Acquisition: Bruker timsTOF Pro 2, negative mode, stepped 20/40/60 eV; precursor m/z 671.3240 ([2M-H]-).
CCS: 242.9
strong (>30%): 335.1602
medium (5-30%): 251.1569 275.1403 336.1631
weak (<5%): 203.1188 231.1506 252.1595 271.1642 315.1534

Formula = C15H23F3N2O3
Fragments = 275.1403 C15H19N2O3-, 251.1569 C14H20FN2O-
Name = (3S,4S)-1-{[(cyclohexylmethyl)carbamoyl]methyl}-4-(trifluoromethyl)pyrrolidine-3-carboxylic acid
Smiles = O=C(CN1CC(C(=O)O)C(C(F)(F)F)C1)NCC1CCCCC1
